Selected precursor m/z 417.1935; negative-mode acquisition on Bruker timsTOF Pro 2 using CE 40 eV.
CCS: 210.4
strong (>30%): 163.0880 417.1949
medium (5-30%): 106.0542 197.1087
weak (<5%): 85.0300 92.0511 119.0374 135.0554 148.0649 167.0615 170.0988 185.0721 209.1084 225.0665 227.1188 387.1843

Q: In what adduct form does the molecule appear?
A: [M-H]-
Q: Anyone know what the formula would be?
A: C24H26N4O3
Q: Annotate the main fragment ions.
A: 197.1087 C13H13N2-, 167.0615 C11H7N2-, 163.0880 C9H11N2O-, 148.0649 C8H8N2O-, 106.0542 C6H6N2-
Q: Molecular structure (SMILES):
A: O1CCC(C(=O)Nc2ccc(C(=O)N(C)C)cc2)C1c1cnn(Cc2ccccc2)c1
